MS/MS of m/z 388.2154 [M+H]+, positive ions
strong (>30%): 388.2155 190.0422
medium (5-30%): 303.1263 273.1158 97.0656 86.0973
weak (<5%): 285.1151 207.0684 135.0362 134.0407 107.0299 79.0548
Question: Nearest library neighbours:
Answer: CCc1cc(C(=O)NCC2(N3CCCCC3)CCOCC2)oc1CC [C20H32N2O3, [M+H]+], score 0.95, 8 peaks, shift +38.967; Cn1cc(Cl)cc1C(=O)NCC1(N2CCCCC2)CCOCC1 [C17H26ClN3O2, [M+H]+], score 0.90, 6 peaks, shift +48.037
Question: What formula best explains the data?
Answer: C20H26FN5O2
Question: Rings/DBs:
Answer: 10
Question: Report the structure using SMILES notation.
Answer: O=C(NCC1(N2CCCCC2)CCOCC1)c1cnn(-c2ccc(F)cc2)n1
Question: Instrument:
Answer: Bruker timsTOF Pro 2
Question: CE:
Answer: stepped 20/40/60 eV
Question: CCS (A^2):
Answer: 196.1
